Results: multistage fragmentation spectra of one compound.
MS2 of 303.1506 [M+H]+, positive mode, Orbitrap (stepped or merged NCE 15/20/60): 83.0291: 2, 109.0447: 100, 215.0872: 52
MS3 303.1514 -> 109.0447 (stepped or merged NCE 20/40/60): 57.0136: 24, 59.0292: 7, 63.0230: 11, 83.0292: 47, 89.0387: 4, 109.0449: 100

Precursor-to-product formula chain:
C17H20FN2O2+ -(C10H14N2O2)-> C7H6F+
1. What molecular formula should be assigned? C17H19FN2O2
2. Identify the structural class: Carboxylic acids and derivatives / Amino acids, peptides, and analogues
3. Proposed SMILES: CC(NCc1ccc(OCc2cccc(F)c2)cc1)C(N)=O
4. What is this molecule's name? Safinamide
